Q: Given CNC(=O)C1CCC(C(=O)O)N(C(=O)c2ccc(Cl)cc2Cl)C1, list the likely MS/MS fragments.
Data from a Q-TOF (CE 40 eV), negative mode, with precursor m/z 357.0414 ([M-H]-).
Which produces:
30-100%: m/z 82.0647 110.0608 144.9617
5-30%: m/z 92.0485 93.0341 138.0569 163.9866 166.0072 167.0804 178.0040 220.0553 285.0579
CCS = 178.1
